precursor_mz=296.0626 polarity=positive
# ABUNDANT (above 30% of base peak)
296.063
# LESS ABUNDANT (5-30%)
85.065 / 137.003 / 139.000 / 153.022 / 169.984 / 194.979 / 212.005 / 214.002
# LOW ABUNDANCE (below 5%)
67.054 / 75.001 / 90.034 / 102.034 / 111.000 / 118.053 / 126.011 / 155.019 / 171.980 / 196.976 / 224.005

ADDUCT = [M+H]+
CANDIDATE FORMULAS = C13H14ClN3OS (+2.4 ppm), C11H13N5OS2 (-2.8 ppm), C13H11ClFN3O2 (+10.0 ppm); 53 CHNOPSFCl formulas within 10 ppm
FORMULA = C13H14ClN3OS
RDBE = 8
SMILES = Clc1ccccc1-c1nnc(NCC2CCCO2)s1
INSTRUMENT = Bruker timsTOF Pro 2
COLLISION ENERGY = 20/40/60 eV combined
CCS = 164.7
